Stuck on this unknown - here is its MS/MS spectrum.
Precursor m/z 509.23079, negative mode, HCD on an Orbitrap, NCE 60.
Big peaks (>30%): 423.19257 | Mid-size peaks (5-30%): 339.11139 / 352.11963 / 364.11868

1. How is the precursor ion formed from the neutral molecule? [M-H]-
2. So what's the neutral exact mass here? 510.2379
3. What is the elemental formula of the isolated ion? C29H29N6O3-
4. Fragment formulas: 423.19257 C25H23N6O-; 364.11868 C22H14N5O-; 352.11963 C21H14N5O-
5. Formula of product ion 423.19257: C25H23N6O-
6. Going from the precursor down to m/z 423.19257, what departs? C4H6O2
7. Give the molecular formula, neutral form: C29H30N6O3
8. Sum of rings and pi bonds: 18
9. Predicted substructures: carboxylic acid; tertiary amine; aniline nitrogen; benzene ring; piperazine; imidazole
10. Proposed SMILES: CN1CCN(c2ccc3nc(-c4ccc5nc(-c6cccc(OCCCC(=O)O)c6)[nH]c5c4)[nH]c3c2)CC1
